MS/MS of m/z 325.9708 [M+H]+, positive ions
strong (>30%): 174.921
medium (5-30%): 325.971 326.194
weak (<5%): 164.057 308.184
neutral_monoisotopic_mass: 324.9633. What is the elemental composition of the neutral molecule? C10H8BrN5OS. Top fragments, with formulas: 174.921 C5H4BrS+. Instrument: Orbitrap ID-X. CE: 15% (normalized).
